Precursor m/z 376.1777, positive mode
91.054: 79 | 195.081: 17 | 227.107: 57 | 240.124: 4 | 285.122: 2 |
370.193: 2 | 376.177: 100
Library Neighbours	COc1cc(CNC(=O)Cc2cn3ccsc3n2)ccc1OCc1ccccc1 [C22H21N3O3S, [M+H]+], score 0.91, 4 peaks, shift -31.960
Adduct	[M+H]+
Candidate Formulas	C11H30N5O5PS (-0.3 ppm), C21H21N5O2 (+2.4 ppm), C17H27ClFN3O3 (-5.5 ppm); 72 CHNOPSFCl formulas within 10 ppm
Formula	C21H21N5O2
Diagnostic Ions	91.054 = benzyl/tropylium
Rdbe	14
Groups	methoxy, benzene ring, pyrimidine
Smiles	COc1cc(CNc2cc(C)nc3ncnn23)ccc1OCc1ccccc1
Name	N-{[4-(benzyloxy)-3-methoxyphenyl]methyl}-5-methyl-[1,2,4]triazolo[1,5-a]pyrimidin-7-amine
Instrument	Bruker timsTOF Pro 2
Collision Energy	20 eV
Ccs	198.9
